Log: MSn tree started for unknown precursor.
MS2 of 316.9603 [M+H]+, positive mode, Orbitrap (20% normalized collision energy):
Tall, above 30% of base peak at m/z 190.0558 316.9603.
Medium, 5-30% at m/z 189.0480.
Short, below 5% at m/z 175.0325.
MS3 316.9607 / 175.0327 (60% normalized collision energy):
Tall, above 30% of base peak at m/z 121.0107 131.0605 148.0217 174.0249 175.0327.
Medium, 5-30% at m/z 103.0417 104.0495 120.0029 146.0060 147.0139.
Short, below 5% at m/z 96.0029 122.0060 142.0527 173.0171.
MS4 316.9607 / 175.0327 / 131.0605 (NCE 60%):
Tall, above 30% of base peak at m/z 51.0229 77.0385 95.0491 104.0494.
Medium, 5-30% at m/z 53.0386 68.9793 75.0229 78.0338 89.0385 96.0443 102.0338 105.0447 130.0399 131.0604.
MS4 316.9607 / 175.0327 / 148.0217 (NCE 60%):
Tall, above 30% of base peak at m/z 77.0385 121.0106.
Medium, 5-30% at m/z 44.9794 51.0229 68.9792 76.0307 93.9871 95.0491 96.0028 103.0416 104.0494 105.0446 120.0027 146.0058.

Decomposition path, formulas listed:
C10H10IN2S+, minus CH3I gives C9H7N2S+, minus CS gives C8H7N2+
C10H10IN2S+, minus CH3I gives C9H7N2S+, minus CHN gives C8H6NS+
FORMULA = C10H9IN2S
SMILES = Cc1sc(C)c(-c2ccncn2)c1I
